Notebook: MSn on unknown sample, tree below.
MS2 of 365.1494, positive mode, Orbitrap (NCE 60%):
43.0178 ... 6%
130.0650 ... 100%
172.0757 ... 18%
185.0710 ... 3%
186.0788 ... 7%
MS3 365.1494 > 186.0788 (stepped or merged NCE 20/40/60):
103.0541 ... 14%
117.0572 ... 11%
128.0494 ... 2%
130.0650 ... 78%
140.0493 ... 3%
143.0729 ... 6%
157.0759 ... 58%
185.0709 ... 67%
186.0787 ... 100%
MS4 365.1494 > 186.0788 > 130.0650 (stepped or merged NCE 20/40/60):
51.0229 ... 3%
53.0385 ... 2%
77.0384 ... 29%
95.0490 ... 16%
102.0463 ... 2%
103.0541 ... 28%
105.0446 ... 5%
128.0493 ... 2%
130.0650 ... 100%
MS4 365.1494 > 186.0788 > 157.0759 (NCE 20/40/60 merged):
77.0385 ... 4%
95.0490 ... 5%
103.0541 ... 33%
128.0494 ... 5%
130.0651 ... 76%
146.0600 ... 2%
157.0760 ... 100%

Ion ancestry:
C21H21N2O4+ -(C10H11O3)-> C11H10N2O+ -(C2H2NO)-> C9H8N+
C21H21N2O4+ -(C10H11O3)-> C11H10N2O+ -(CHO)-> C10H9N2+
So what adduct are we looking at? [M+H]+. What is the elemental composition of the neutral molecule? C21H20N2O4. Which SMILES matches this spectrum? CC(=O)c1cn(CC(=O)NC(Cc2ccccc2)C(=O)O)c2ccccc12. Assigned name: EiM08-11072.
